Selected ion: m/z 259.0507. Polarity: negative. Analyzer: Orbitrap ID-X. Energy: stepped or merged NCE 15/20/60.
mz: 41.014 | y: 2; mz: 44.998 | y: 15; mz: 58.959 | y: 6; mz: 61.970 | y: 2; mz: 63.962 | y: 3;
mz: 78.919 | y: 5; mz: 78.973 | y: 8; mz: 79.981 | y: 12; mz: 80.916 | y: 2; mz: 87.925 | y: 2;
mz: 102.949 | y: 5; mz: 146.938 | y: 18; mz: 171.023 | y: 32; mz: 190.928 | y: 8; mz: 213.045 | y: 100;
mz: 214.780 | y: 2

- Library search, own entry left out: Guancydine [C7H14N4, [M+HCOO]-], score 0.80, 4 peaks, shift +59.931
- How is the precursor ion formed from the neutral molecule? [M+HCOO]-
- Candidate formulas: C7H10N4O2S (+0.2 ppm), C7H16ClO3P (-0.3 ppm), C5H4F2N8 (-0.9 ppm); 8 CHNOPSFCl formulas within 5 ppm
- what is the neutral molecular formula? C7H10N4O2S
- Note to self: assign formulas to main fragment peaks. 213.045 C7H9N4O2S-
- Compound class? Benzene and substituted derivatives / Benzenesulfonamides
- Groups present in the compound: aniline nitrogen, sulfonamide, guanidine, benzene ring
- Report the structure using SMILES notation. NC(N)=NS(=O)(=O)c1ccc(N)cc1
- Name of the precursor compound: sulfaguanidine
